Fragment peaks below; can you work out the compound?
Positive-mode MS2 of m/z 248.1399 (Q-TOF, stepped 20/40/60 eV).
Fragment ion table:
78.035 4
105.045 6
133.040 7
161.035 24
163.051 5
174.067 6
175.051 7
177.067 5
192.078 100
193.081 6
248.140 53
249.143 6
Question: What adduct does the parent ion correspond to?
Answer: [M+H]+
Question: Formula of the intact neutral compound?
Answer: C13H17N3O2
Question: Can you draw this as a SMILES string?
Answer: Cc1cc(C(=O)NCC(C)C)c2c(C)noc2n1
